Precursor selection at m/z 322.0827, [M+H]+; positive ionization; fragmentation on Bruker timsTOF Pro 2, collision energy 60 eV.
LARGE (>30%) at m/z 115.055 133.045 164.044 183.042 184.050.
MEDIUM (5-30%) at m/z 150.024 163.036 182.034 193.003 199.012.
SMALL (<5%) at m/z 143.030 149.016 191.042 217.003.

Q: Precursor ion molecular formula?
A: C14H16ClF3NO2+
Q: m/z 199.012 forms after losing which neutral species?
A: C4H10FNO2
Q: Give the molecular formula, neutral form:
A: C14H15ClF3NO2
Q: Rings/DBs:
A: 6
Q: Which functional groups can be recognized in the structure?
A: amide, alcohol, benzene ring, trifluoromethyl, aryl chloride
Q: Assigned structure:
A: CC(O)CNC(=O)C1(c2cc(C(F)(F)F)ccc2Cl)CC1
